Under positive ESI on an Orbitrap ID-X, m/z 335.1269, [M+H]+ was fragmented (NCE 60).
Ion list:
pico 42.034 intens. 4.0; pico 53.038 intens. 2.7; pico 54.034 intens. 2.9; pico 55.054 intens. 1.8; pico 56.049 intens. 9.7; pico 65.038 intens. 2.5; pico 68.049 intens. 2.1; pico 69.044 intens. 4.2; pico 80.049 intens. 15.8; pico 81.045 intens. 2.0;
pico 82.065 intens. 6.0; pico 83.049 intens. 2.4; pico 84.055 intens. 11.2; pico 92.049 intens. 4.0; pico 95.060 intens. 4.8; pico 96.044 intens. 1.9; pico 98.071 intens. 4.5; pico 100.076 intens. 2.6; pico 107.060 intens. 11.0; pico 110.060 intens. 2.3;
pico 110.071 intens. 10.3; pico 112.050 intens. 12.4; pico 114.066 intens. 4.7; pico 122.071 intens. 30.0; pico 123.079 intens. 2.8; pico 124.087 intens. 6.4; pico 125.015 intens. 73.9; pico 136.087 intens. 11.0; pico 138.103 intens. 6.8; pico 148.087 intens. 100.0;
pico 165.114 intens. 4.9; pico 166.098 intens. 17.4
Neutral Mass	334.1197
Candidate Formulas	C16H19ClN4O2 (-0.1 ppm), C12H24ClFO7 (+0.5 ppm), C8H23ClN6O4S (+1.9 ppm), C21H18O4 (-2.7 ppm), C19H17F3O2 (+4.7 ppm); 38 CHNOPSFCl formulas within 5 ppm
Formula	C16H19ClN4O2
Smiles	Cc1nc(C2CCC(CNC(=O)Cc3ccccc3Cl)O2)n[nH]1
